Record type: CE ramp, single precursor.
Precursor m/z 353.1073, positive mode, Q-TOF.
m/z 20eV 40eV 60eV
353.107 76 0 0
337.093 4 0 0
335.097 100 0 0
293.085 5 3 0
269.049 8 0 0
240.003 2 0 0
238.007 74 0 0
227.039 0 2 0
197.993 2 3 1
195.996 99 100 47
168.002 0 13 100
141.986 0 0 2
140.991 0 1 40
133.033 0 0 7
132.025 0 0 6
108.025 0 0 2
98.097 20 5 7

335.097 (C17H17ClFN2O2+) rules the low-energy spectrum, and 168.002 (C8H4ClFN+) rules the high-energy one.
adduct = [M+H]+
formula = C17H18ClFN2O3
smiles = Cc1onc(-c2c(F)cccc2Cl)c1C(=O)N(C)C1CCCC1O
